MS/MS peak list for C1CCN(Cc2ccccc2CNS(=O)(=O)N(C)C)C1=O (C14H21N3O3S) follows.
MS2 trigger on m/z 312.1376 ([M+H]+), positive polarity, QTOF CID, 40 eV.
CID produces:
mass/charge: 79.055; 91.055; 103.055; 105.070; 118.066; 187.124; 188.111
Intensity: 2; 3; 3; 100; 17; 14; 11
Ion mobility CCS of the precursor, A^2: 165.9
